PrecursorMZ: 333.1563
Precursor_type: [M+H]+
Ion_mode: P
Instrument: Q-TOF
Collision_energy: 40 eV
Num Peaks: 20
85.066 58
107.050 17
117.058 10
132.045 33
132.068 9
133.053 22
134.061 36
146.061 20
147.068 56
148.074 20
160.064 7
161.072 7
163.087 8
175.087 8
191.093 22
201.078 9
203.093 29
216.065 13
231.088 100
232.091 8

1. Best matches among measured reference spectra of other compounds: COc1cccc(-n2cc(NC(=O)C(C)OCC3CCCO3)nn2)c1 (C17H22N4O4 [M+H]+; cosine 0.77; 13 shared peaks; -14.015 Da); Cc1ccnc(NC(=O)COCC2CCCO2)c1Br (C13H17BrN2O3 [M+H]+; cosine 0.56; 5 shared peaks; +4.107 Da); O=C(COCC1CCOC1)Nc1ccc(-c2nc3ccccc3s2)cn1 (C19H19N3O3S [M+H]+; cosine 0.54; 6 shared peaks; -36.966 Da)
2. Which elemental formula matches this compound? C16H20N4O4
3. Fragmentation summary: 231.088 C11H11N4O2+; 203.093 C10H11N4O+; 191.093 C9H11N4O+; 147.068 C7H7N4+; 85.066 C5H9O+
4. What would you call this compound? N-[1-(3-methoxyphenyl)-1H-1,2,3-triazol-4-yl]-2-[(oxolan-2-yl)methoxy]acetamide
5. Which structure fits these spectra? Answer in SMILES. COc1cccc(-n2cc(NC(=O)COCC3CCCO3)nn2)c1
